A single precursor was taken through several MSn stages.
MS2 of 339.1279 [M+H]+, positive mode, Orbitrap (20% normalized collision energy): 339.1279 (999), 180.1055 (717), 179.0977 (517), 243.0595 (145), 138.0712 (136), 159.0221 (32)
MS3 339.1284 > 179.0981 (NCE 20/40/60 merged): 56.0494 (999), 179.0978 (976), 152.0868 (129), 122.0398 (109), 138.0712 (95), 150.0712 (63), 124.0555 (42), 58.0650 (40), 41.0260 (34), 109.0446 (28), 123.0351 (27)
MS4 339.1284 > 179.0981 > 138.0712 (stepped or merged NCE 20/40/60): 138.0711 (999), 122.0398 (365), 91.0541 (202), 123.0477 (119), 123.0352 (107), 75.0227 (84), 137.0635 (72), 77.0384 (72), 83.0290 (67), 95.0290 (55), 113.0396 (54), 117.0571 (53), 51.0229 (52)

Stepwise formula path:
C15H20FN4O2S+ -(C5H8N2O2S)-> C10H12FN2+ -(C2H3N)-> C8H9FN+
formula: C15H19FN4O2S
smiles: Cc1nn(C)cc1S(=O)(=O)N1CCN(c2ccccc2F)CC1
